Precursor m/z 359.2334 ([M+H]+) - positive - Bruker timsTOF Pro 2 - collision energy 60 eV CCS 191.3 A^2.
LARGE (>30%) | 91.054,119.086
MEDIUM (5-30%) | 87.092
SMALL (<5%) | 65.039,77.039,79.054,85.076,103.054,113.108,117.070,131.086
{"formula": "C21H30N2O3", "smiles": "CC(OCC1CC1)C(=O)N1CCN(C(=O)C(C)(C)c2ccccc2)CC1"}
